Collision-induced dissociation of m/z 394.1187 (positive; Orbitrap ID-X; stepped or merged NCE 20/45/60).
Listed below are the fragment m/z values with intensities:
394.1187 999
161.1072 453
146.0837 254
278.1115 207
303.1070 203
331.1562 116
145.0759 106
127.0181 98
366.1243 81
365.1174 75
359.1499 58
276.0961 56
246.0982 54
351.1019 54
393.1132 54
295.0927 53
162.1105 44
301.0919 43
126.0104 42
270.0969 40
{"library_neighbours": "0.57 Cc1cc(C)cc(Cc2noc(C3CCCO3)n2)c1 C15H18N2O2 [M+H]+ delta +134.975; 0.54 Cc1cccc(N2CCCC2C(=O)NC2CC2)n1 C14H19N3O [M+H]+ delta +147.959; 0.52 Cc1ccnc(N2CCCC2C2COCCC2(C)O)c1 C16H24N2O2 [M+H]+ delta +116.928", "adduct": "[M]+", "formula": "C21H19ClN4O2", "fragments": "366.1243 C20H19ClN4O+, 365.1174 C20H18ClN4O+, 331.1562 C20H19N4O+", "smiles": "Clc1ccccc1-n1[nH]c2cc(=O)n(C)c(-c3cccc(N(C)C)c3)c2c1=O"}
